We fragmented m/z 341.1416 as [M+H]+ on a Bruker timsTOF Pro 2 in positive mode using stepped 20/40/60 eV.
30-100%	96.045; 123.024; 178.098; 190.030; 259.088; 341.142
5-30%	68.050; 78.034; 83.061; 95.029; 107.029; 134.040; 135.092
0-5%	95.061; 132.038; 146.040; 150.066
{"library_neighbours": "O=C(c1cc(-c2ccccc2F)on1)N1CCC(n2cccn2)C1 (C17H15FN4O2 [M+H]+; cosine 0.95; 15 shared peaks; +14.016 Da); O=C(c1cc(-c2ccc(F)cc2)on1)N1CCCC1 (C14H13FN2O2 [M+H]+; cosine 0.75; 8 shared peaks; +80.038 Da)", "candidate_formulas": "C11H17FN10S (+0.2 ppm), C13H20F4N4S (-0.5 ppm), C12H25ClN4O3S (+2.2 ppm), C18H17FN4O2 (+2.3 ppm), C10H22ClFN8S (-5.1 ppm); 60 CHNOPSFCl formulas within 10 ppm", "formula": "C18H17FN4O2", "rdbe": "12", "groups": "amide; benzene ring; pyrrolidine; pyrazole; aryl fluoride", "smiles": "Cc1cnn(C2CCN(C(=O)c3cc(-c4ccccc4F)on3)C2)c1"}
